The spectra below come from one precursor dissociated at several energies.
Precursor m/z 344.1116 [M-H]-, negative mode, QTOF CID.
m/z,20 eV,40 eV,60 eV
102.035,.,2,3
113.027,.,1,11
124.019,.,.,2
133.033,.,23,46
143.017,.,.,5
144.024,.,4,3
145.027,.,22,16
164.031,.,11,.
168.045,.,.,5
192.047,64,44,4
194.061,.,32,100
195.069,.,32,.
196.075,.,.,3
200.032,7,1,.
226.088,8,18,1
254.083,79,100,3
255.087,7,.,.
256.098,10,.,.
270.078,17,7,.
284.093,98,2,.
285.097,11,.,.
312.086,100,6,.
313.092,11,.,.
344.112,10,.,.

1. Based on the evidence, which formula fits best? C16H18F3NO4
2. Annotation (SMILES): COC(=O)C(NC(=O)C1CCOCC1)c1ccccc1C(F)(F)F
